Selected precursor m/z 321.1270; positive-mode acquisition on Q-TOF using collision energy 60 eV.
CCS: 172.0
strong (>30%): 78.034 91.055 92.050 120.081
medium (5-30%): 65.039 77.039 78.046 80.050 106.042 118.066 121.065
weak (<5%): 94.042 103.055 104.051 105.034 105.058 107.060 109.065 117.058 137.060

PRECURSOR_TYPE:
[M+H]+
What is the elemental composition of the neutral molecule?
C16H20N2O3S
Which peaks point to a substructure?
77.039 = phenyl
Molecular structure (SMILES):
CCC(NS(=O)(=O)c1ccc(OC)cc1C)c1ccccn1
